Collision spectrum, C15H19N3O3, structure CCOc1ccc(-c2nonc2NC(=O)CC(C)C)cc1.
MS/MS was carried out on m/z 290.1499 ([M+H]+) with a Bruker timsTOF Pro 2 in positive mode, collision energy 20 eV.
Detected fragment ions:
High:
147.0685; 260.1526
Mid:
119.0371; 164.0713; 177.0789; 206.0933 [C10H12N3O2+]; 217.0979; 231.1135; 290.1507 [C15H20N3O3+]
Low:
118.0301; 136.0396; 159.0683; 188.0827 [C10H10N3O+]
